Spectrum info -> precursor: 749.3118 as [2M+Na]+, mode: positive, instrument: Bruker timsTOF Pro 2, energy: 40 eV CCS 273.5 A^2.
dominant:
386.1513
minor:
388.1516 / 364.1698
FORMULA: C18H25N3O3S
PRECURSOR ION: C36H50N6NaO6S2+
